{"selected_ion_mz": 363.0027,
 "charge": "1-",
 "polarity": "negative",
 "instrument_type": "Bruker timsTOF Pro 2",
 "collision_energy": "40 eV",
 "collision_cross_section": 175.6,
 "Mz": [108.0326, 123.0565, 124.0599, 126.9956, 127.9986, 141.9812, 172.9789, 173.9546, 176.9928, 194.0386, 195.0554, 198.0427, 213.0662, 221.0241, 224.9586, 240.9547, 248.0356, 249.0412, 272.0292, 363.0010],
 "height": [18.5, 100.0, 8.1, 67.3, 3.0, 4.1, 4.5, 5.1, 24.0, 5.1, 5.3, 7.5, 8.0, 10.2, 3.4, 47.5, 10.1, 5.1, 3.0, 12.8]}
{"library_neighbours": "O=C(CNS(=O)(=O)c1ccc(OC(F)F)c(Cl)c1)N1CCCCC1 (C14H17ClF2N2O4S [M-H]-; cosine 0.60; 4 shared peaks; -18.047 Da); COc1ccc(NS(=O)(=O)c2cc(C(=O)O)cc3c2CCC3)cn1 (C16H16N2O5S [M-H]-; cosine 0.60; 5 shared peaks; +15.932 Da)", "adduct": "[M-H]-", "formula": "C13H11ClF2N2O4S", "fragments": "240.9547 C7H4ClF2O3S-; 126.9956 C6H4ClO-; 123.0565 C6H7N2O-", "smiles": "Cn1cccc(NS(=O)(=O)c2ccc(OC(F)F)c(Cl)c2)c1=O"}
